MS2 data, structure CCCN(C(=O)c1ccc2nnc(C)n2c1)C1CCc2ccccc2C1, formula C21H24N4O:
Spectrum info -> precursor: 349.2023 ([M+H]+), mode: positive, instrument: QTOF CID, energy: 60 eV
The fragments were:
Intermediate [5-30%]: 219.1248 [C11H15N4O+],91.0547 [C7H7+],110.0720,133.0640,129.0705 [C10H9+],107.0611,177.0782 [C8H9N4O+],131.0862 [C10H11+],119.0245,160.0514 [C8H6N3O+],94.0524,115.0547 [C9H7+],78.0341 [C5H4N+]
Dominant [>30%]: 134.0721 [C7H8N3+],108.0561,93.0451,162.0667 [C8H8N3O+],150.1035,81.0451,132.0565 [C7H6N3+]
Collision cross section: 190.0
